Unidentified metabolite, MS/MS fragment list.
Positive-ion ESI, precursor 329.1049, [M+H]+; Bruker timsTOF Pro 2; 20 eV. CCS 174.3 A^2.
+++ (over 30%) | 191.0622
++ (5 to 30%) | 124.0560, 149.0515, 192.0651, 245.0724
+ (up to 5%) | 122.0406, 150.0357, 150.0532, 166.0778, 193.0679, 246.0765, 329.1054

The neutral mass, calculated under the [M+H]+ assumption, is 329.1049 - 1.0073 = 328.0976 Da.
Accurate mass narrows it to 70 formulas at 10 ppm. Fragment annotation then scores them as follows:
C9H13FN10OS -0.7 ppm, 100%
C16H13FN4O3 +1.4 ppm, 100%
C14H18FN2O4P -3.7 ppm, 100%
C10H14FN8O2P +4.5 ppm, 100%
C9H10F2N10O2 +6.1 ppm, 100%
Coverage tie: C16H13FN4O3 and C9H10F2N10O2. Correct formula C16H13FN4O3, mass error +1.4 ppm, RDBE 12.
Major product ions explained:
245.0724 C13H10FN2O2+, loss of C3H4N2O
191.0622 C10H8FN2O+, loss of C6H6N2O2
149.0515 C8H6FN2+, loss of C8H8N2O3
124.0560 C7H7FN+, loss of C9H7N3O3
122.0406 C7H5FN+, loss of C9H9N3O3
The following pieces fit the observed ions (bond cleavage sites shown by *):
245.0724 *C(NC(=O)c1ncccc1O)c1ccccc1F
191.0622 *C(c1noc(C)n1)c1ccccc1F
124.0560 *NC(*)c1ccccc1F
122.0406 *NC(*)c1ccccc1F
With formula C16H13FN4O3, the structure that explains the spectrum is Cc1nc(C(NC(=O)c2ncccc2O)c2ccccc2F)no1.
